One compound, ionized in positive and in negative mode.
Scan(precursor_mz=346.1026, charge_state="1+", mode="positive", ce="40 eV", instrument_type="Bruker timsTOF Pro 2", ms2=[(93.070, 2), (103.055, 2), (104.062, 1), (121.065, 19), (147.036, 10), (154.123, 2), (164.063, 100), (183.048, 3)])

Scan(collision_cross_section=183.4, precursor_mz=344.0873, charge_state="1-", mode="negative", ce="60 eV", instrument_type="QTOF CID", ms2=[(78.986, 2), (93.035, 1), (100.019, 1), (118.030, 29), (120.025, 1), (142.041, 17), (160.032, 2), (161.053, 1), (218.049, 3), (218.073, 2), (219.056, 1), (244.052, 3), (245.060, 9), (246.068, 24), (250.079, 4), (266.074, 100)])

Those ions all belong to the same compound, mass 345.0953 from 346.1026 as [M+H]+, 345.0946 from 344.0873 as [M-H]-.
Question: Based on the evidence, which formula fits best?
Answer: C17H16FN3O2S
Question: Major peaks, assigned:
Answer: from the [M+H]+ precursor, 164.063 C8H7FN3+, 147.036 C8H4FN2+
Question: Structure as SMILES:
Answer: CC(Nc1ncnc2c(F)cccc12)c1ccc(S(C)(=O)=O)cc1
